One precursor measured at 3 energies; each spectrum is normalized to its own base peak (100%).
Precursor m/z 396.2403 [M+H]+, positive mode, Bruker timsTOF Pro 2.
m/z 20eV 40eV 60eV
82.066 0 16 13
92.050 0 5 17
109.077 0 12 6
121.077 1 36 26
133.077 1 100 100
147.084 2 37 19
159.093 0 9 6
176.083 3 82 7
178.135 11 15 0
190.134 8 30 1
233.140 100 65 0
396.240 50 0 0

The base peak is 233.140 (C12H17N4O+) when the collision energy is low and 133.077 (C8H9N2+) when it is high.
{"fragments": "233.140 C12H17N4O+; 190.134 C11H16N3+; 178.135 C10H16N3+; 176.083 C9H10N3O+; 133.077 C8H9N2+; 121.077 C7H9N2+; 109.077 C6H9N2+; 92.050 C6H6N+", "formula": "C22H29N5O2", "smiles": "COc1cccc2c1CCC2NC(=O)NCc1cccnc1N1CCN(C)CC1"}
